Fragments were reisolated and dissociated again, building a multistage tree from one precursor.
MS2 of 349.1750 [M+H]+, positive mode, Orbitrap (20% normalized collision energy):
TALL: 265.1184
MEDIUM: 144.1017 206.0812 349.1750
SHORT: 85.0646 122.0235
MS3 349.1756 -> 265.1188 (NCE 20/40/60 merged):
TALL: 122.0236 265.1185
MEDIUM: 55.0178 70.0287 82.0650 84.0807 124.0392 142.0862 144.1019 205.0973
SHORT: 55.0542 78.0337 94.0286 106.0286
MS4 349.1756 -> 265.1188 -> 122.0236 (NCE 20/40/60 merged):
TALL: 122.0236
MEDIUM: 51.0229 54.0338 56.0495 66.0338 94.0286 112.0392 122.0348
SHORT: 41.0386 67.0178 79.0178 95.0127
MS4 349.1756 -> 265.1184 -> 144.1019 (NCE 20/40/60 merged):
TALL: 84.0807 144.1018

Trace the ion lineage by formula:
C18H25N2O5+ -(C5H8O)-> C13H17N2O4+ -(C7H13NO2)-> C6H4NO2+
C18H25N2O5+ -(C5H8O)-> C13H17N2O4+ -(C6H3NO2)-> C7H14NO2+
1. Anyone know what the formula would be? C18H24N2O5
2. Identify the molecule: methyl 1-[6-(oxan-4-yloxy)pyridine-3-carbonyl]piperidine-2-carboxylate
3. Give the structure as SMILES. COC(=O)C1CCCCN1C(=O)c1ccc(OC2CCOCC2)nc1
